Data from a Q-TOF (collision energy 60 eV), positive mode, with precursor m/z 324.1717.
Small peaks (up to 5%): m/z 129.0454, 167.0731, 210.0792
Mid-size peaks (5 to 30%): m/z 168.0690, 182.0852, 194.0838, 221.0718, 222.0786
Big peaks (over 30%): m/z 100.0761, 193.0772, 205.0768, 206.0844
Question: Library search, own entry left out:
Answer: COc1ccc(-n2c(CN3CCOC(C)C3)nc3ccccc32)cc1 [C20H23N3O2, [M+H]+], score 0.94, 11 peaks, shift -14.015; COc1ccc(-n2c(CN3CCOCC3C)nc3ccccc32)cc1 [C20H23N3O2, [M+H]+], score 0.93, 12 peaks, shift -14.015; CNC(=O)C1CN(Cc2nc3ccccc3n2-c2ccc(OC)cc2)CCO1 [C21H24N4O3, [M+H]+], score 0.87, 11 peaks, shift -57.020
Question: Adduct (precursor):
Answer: [M+H]+
Question: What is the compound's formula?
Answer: C19H21N3O2
Question: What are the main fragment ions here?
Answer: 222.0786 C14H10N2O+, 221.0718 C14H9N2O+, 206.0844 C14H10N2+, 205.0768 C14H9N2+, 194.0838 C13H10N2+, 193.0772 C13H9N2+, 168.0690 C11H8N2+, 100.0761 C5H10NO+
Question: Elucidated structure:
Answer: COc1ccc(-n2c(CN3CCOCC3)nc3ccccc32)cc1
